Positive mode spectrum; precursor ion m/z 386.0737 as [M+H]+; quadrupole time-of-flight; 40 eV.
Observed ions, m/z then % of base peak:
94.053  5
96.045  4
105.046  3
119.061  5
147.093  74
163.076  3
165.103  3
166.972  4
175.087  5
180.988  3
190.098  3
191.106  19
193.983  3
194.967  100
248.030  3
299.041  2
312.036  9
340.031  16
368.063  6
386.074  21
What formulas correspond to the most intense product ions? 368.063 C19H15ClN3OS+; 340.031 C17H11ClN3OS+; 312.036 C16H11ClN3S+; 194.967 C9H4ClOS+; 147.093 C9H11N2+. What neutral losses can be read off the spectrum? H2O (water) to 368.063, C3H6O2 (C3H6O2 (methyl acetate or propionic acid)) to 312.036. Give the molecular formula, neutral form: C19H16ClN3O2S. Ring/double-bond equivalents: 13. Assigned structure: O=C(NC1CCCN(c2cccnc2)C1=O)c1sc2ccccc2c1Cl. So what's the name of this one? 3-chloro-N-[2-oxo-1-(pyridin-3-yl)piperidin-3-yl]-1-benzothiophene-2-carboxamide.
